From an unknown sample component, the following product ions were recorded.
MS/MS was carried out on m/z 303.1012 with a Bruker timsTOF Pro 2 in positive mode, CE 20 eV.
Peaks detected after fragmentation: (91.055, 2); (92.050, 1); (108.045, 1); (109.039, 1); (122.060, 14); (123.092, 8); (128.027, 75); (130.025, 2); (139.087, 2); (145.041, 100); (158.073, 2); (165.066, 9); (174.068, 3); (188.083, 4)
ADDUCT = [M+H]+
NEUTRAL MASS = 302.0934
PRECURSOR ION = C15H16ClN4O+
FRAGMENTS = 145.041 C8H5N2O+, 128.027 C6H7ClN+, 123.092 C7H11N2+
FORMULA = C15H15ClN4O
RDBE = 10
GROUPS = amide; benzene ring; imidazole; aryl chloride
SMILES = CN(Cc1cc(Cl)cn1C)C(=O)c1ccc2[nH]cnc2c1
